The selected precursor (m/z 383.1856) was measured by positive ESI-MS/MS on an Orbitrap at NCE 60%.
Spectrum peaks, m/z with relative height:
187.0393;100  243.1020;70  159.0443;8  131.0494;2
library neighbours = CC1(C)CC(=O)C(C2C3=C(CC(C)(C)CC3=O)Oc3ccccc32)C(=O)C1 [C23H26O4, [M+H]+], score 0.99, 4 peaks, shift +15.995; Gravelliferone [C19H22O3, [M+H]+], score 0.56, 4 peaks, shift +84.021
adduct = [M+H]+
formula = C23H26O5
fragments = 243.1020 C15H15O3+, 187.0393 C11H7O3+, 159.0443 C10H7O2+
smiles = c1(C2C3=C(CC(C)(C)CC3=O)OC3=C2C(=O)CC(C)(C)C3)ccc(O)cc1O
